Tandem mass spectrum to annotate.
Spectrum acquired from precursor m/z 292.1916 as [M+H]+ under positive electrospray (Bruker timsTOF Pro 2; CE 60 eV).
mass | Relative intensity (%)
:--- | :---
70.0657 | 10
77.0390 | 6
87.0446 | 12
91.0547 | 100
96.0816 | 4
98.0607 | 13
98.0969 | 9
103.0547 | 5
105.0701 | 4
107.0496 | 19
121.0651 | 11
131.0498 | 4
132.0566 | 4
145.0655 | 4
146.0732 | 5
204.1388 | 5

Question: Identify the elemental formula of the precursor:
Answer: C17H26NO3+
Question: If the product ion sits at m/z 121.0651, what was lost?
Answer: C9H17NO2
Question: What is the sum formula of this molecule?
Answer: C17H25NO3
Question: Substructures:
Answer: carboxylic acid, methoxy, tertiary amine, benzene ring, piperidine
Question: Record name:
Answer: 4-{4-[(2-methoxyphenyl)methyl]piperidin-1-yl}butanoic acid
Question: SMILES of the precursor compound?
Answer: COc1ccccc1CC1CCN(CCCC(=O)O)CC1
